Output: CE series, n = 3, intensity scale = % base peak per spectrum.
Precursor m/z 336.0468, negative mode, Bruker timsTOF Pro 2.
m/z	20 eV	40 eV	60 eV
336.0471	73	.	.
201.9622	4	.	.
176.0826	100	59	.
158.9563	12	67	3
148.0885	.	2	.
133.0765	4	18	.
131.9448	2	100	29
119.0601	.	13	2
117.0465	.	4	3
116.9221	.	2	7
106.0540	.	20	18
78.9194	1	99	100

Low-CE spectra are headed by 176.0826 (C9H10N3O-); high-CE spectra are headed by 78.9194 (Br-).
- Adduct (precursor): [M-H]-
- Assigned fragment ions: 176.0826 C9H10N3O-; 158.9563 C4H4BrN2-; 133.0765 C8H9N2-; 119.0601 C7H7N2-; 106.0540 C6H6N2-; 78.9194 Br-
- Identify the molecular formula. C13H16BrN5O
- Give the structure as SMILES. Cn1ncc(Br)c1C(=O)N1CCCCC1c1ncc[nH]1
